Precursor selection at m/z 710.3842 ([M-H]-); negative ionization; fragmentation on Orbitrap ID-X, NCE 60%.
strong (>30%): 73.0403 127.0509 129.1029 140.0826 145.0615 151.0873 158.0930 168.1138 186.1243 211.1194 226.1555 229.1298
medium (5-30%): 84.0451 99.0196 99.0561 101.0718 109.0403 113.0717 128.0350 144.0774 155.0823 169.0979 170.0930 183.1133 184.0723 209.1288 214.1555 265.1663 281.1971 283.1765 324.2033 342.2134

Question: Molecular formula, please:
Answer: C31H53N9O10
Question: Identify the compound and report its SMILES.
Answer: CC(CC)C(NC(=O)CNC(=O)C(CC(C)C)NC(=O)C1CCCN1C(=O)CN)C(=O)NC(C)C(=O)NCC(=O)NC(CCC(N)=O)C(=O)O
Question: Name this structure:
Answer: Gplgiagq
